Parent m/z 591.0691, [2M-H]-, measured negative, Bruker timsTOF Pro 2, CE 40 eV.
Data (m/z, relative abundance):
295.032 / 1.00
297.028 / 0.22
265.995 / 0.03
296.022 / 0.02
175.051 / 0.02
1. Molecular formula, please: C13H13ClN2O2S
2. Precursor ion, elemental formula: C26H25Cl2N4O4S2-
